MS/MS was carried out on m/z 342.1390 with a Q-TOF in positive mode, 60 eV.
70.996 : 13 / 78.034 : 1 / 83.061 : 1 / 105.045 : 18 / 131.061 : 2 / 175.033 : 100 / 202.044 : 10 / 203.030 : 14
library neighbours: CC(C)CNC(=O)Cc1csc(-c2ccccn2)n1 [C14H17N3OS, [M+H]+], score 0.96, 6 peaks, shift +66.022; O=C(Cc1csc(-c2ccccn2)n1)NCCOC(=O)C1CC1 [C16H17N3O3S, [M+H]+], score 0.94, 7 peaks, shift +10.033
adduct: [M+H]+
candidate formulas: C17H19N5OS (+2.0 ppm), C22H16FN3 (-3.2 ppm), C10H20FN5O7 (-8.7 ppm); 54 CHNOPSFCl formulas within 10 ppm
formula: C17H19N5OS
smiles: Cc1nccn1CCCNC(=O)Cc1csc(-c2ccccn2)n1
